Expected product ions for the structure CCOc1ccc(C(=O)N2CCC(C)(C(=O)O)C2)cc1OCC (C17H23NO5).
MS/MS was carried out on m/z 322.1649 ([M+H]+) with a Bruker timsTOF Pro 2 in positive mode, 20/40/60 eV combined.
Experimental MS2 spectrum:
+++, >30%: m/z 137.024	165.056	193.087	322.165
++, 5-30%: m/z 81.034	109.029
+, <5%: m/z 84.082	128.071	276.160
Ion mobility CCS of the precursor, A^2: 179.7
